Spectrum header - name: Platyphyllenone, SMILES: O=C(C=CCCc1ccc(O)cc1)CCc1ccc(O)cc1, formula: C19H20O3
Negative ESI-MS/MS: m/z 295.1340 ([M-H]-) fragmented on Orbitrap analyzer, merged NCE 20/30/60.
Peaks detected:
**dominant [30-100%]** 83.0499 [C5H7O-]; 189.0916 [C12H13O2-]
**intermediate [5-30%]** 41.0029 [C2HO-]; 295.1321
**minor [0-5%]** 93.0343 [C6H5O-]
